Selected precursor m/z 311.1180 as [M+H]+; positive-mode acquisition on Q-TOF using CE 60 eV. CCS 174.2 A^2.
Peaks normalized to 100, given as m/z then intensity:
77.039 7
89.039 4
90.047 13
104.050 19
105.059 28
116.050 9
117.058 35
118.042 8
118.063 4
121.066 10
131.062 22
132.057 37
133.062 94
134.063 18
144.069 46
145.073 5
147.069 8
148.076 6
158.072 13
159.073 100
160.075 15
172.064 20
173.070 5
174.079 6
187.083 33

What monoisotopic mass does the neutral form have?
310.1100
What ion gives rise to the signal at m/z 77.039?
C6H5+
Fragment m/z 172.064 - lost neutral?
C3H11N2O2S
What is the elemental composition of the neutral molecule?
C13H18N4O3S
Unsaturation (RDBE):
7
Groups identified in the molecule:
methoxy, sulfonamide, benzene ring, imidazole
What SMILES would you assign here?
COc1ccc(-c2c[nH]c(CNS(=O)(=O)N(C)C)n2)cc1
